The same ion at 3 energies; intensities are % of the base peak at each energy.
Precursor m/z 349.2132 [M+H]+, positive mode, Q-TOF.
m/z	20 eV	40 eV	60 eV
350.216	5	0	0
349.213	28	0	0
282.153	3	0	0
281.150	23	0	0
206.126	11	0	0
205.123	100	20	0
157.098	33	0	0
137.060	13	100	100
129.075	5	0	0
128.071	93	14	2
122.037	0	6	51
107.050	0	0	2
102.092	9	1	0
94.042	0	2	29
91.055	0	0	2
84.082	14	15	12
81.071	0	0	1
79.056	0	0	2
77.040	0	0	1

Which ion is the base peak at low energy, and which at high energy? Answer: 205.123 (C13H17O2+) and 137.060 (C8H9O2+), respectively.
{"fragments": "281.150 C14H21N2O4+, 205.123 C13H17O2+, 157.098 C7H13N2O2+, 137.060 C8H9O2+, 128.071 C6H10NO2+, 122.037 C7H6O2+, 94.042 C6H6O+, 84.082 C5H10N+", "formula": "C19H28N2O4", "smiles": "COc1ccc(CNC(=O)N2CCCC(O)C2)cc1OC1CCCC1"}
